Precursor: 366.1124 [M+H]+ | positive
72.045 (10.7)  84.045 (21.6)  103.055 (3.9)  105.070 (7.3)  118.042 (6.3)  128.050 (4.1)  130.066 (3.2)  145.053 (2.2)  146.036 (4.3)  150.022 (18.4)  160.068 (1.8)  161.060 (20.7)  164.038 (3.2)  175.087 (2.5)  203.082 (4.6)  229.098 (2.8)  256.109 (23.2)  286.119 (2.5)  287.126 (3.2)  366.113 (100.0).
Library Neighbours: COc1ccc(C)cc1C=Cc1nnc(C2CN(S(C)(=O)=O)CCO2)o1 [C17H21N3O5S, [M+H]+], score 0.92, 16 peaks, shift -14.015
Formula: C16H19N3O5S
Fragments: 256.109 C14H14N3O2+, 150.022 C4H8NO3S+, 84.045 C4H6NO+
Smiles: S(C)(=O)(=O)N1CCOC(c2nnc(C=Cc3ccccc3OC)o2)C1
Name: 4-methanesulfonyl-2-{5-[2-(2-methoxyphenyl)ethenyl]-1,3,4-oxadiazol-2-yl}morpholine
Instrument: Bruker timsTOF Pro 2
Collision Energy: stepped 20/40/60 eV
Ccs: 183.3
